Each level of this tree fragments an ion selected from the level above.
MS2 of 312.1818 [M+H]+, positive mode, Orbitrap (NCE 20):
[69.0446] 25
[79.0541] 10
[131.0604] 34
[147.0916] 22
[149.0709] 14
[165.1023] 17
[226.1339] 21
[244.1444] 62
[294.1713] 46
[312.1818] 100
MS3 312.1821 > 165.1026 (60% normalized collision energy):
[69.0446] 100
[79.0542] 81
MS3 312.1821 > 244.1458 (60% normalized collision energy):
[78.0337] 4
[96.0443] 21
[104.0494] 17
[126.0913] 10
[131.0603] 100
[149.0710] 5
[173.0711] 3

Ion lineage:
C17H22N5O+ -(C8H9N3)-> C9H13N2O+
C17H22N5O+ -(C3H4N2)-> C14H18N3O+
1. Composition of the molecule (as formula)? C17H21N5O
2. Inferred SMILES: OC1CC(Cn2cccn2)CC1NCc1cc2ccccn2n1
3. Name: rac-(1R,2R)-4-[(1H-pyrazol-1-yl)methyl]-2-[({pyrazolo[1,5-a]pyridin-2-yl}methyl)amino]cyclopentan-1-ol
